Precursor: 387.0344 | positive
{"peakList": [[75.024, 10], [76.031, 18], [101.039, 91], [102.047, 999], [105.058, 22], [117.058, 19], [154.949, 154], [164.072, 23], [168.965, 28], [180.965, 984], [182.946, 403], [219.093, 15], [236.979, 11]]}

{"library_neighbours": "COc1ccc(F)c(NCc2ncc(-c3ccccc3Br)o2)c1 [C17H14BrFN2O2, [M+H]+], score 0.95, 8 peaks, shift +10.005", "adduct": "[M+H]+", "neutral_mass": "386.0266", "formula": "C18H15BrN2O3", "fragments": "154.949 C6H4Br+", "smiles": "COC(=O)c1cccc(NCc2ncc(-c3ccccc3Br)o2)c1", "instrument": "Bruker timsTOF Pro 2", "collision_energy": "60 eV", "ccs": "183.1"}
